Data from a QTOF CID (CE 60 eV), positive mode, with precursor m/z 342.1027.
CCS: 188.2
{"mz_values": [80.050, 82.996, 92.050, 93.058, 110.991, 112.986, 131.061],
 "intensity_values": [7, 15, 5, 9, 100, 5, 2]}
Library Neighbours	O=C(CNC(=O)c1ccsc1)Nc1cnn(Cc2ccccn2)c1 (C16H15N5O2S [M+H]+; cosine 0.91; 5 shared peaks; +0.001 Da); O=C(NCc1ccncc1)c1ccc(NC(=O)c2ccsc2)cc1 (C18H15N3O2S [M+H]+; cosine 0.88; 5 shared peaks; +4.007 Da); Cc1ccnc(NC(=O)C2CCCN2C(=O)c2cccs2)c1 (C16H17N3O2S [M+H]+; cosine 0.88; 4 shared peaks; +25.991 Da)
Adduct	[M+H]+
Formula	C16H15N5O2S
Groups	amide, pyridine, thiophene, pyrazole
Smiles	O=C(CNC(=O)c1ccsc1)Nc1cnn(Cc2ccncc2)c1
